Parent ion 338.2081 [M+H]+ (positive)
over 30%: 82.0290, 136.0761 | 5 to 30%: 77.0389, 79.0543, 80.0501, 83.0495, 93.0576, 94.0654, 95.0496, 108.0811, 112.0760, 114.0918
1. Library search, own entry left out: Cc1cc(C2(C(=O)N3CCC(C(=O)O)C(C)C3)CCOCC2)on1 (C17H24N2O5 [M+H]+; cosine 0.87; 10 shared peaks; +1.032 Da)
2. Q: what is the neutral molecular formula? C17H27N3O4
3. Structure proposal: Cc1cc(C2(C(=O)N(C)CC3CN(C)CCO3)CCOCC2)on1
4. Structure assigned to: N-methyl-4-(3-methyl-1,2-oxazol-5-yl)-N-[(4-methylmorpholin-2-yl)methyl]oxane-4-carboxamide
5. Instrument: Bruker timsTOF Pro 2
6. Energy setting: 60 eV
7. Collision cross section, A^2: 179.4
